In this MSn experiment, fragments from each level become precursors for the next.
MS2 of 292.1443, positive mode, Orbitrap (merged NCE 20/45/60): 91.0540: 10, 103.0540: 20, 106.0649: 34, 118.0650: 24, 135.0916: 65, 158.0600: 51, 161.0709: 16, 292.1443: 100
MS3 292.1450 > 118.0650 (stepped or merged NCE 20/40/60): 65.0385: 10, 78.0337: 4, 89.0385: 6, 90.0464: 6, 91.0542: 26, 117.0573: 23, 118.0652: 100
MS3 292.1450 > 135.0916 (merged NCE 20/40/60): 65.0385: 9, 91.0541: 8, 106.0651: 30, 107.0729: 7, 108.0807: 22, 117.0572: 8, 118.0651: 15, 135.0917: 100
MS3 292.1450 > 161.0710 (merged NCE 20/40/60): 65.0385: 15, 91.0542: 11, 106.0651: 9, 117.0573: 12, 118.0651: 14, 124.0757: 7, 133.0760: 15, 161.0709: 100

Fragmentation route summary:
C18H18N3O+ -(C10H10N2O)-> C8H8N+
C18H18N3O+ -(C10H7NO)-> C8H11N2+
C18H18N3O+ -(C9H9N)-> C9H9N2O+
Adduct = [M+H]+
Formula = C18H17N3O
Smiles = Cc1cccc2cc(C(=O)N3CCc4ncccc4C3)[nH]c12
